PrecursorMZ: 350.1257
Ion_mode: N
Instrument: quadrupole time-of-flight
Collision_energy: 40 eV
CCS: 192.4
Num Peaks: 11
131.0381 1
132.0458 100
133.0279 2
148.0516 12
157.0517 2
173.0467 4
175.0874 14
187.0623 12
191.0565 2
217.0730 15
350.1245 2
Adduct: [M-H]-
Neutral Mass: 351.1331
Precursor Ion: C18H16N5O3-
Fragments: 217.0730 C10H9N4O2-; 175.0874 C10H11N2O-; 132.0458 C8H6NO-
Formula: C18H17N5O3
Rdbe: 13
Groups: amide; lactam; phenol; benzene ring; pyridine; pyrazole
Smiles: Cn1ncc2c(O)c(C(=O)NCCN3C(=O)Cc4ccccc43)cnc21
